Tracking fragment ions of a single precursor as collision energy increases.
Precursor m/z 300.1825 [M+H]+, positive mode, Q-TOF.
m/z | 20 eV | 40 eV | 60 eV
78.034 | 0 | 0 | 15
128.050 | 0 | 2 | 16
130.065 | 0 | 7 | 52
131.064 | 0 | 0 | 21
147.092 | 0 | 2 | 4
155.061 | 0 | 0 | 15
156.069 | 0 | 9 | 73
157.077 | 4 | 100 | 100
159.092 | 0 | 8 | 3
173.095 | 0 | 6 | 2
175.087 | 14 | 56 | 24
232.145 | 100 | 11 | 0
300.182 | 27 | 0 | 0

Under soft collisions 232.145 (C13H18N3O+) leads; under hard collisions 157.077 (C10H9N2+) leads.
fragments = 232.145 C13H18N3O+; 175.087 C10H11N2O+; 157.077 C10H9N2+; 156.069 C10H8N2+; 155.061 C10H7N2+; 130.065 C9H8N+; 128.050 C9H6N+; 78.034 C5H4N+
formula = C16H21N5O
smiles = O=C(NCCCn1ccnc1)c1cccnc1N1CCCC1
